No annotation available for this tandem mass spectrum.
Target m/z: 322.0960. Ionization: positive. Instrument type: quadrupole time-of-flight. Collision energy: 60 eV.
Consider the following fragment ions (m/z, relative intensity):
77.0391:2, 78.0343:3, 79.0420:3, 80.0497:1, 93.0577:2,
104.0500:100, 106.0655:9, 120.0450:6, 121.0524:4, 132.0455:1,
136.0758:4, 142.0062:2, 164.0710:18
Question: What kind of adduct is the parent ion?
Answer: [M+H]+
Question: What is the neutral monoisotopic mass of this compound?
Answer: 321.0880
Question: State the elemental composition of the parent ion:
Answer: C15H17ClN3O3+
Question: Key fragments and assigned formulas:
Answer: 164.0710 C9H10NO2+; 106.0655 C7H8N+; 104.0500 C7H6N+
Question: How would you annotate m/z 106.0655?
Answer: C7H8N+
Question: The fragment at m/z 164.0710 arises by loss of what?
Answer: C6H7ClN2O
Question: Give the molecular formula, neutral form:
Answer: C15H16ClN3O3
Question: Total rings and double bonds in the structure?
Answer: 9
Question: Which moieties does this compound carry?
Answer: ester; amide; methoxy; pyridine; aryl chloride
Question: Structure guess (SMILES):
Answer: COC(=O)C(Cc1ccncc1)NC(=O)c1cc(Cl)cn1C
